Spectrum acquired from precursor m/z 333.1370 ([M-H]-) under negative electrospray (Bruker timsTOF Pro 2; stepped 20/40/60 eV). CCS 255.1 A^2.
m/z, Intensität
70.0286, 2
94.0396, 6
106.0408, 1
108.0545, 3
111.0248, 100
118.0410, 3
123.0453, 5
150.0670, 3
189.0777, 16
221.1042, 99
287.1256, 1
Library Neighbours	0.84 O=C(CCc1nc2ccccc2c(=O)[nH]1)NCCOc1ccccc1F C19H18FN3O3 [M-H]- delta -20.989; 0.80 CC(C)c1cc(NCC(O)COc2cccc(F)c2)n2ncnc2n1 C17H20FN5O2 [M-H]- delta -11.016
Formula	C16H19FN4O3
Smiles	COC1CC(c2ncn[nH]2)N(C(=O)CCOc2ccc(F)cc2)C1
